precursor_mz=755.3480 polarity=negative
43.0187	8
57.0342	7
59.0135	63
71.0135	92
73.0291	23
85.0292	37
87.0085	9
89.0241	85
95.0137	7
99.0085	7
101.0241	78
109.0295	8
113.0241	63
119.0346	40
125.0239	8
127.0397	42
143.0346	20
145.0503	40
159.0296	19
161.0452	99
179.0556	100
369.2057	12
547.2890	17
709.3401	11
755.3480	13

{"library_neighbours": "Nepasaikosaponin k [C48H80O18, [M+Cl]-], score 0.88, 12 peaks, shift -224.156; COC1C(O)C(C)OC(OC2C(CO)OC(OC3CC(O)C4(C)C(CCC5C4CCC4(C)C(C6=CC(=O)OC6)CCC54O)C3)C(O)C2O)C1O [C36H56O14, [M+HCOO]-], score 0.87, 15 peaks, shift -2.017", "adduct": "[M+HCOO]-", "neutral_mass": "710.3514", "formula": "C36H54O14", "fragments": "179.0556 C6H11O6-; 161.0452 C6H9O5-; 71.0135 C3H3O2-", "diagnostic_ions": "113.0241 = hexuronic-acid or hexose ring fragment, 59.0135 = acetate or sugar cross-ring ion", "np_class": "Terpenoids > Steroids > Cardenolides", "name": "Boivinide A", "smiles": "COC1C(O)C(OC2CCC3(C=O)C(CCC4C3CCC3(C)C(C5=CC(=O)OC5)CCC43O)C2)OC(C)C1OC1OC(CO)C(O)C(O)C1O", "reported_from": "Strophanthus boivinii, Apocynum cannabinum", "instrument": "Orbitrap ID-X", "collision_energy": "merged NCE 20/30/60"}
